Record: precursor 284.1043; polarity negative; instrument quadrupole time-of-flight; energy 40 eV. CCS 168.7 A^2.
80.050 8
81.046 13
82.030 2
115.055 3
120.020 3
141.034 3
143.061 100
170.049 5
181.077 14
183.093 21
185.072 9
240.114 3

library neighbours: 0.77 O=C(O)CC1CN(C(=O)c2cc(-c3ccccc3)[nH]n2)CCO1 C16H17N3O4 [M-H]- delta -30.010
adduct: [M-H]-
formula: C15H15N3O3
fragments: 240.114 C14H14N3O-; 185.072 C11H9N2O-; 170.049 C10H6N2O-; 143.061 C9H7N2-; 80.050 C5H6N-
rdbe: 10
smiles: O=C(O)CN(C(=O)c1cc(-c2ccccc2)[nH]n1)C1CC1
